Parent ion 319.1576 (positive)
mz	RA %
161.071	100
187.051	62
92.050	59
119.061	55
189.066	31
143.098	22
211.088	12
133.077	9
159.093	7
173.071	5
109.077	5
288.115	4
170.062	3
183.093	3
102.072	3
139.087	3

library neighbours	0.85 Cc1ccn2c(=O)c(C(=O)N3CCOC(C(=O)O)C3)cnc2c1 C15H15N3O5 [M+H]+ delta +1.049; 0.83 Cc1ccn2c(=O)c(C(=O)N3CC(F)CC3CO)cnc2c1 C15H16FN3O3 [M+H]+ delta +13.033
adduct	[M+H]+
neutral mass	318.1492
candidate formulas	C15H26O5S (+0.7 ppm), C16H19FN4O2 (+3.5 ppm), C12H25ClF2N2O3 (-5.8 ppm), C14H27N2O2PS (-8.7 ppm); 37 CHNOPSFCl formulas within 10 ppm
formula	C16H19FN4O2
fragments	187.051 C10H7N2O2+, 161.071 C9H9N2O+, 92.050 C6H6N+
smiles	C(NC)C1CC(F)CN1C(=O)c1cnc2ccc(C)cn2c1=O
instrument	Bruker timsTOF Pro 2
collision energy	40 eV
ccs	178.6
